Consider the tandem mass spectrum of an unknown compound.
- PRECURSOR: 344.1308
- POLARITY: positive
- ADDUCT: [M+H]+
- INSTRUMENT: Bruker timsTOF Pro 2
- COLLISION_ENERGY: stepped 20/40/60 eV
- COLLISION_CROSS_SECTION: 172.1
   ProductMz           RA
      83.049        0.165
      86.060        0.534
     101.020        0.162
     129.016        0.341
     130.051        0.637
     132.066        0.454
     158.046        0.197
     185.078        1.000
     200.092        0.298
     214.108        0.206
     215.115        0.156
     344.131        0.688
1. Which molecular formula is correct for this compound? C16H19F2NO5
2. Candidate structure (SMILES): CC(C)C(Oc1ccc(F)cc1F)C(=O)N1CCOC(C(=O)O)C1
